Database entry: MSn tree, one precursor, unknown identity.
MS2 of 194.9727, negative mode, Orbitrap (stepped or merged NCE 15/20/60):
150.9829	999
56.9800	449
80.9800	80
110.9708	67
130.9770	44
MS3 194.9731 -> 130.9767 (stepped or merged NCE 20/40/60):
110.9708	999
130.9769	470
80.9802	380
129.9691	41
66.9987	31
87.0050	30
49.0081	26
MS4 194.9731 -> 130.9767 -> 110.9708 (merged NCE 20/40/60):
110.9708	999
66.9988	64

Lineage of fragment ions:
C6H2F3O2S- -(CHFO2)-> C5HF2S- -(FH)-> C5FS-
Ionized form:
[M-H]-
Best-fit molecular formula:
C6H3F3O2S
Likely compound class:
Thiophene carboxylic acids and derivatives
Structure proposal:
O=C(O)c1ccc(C(F)(F)F)s1
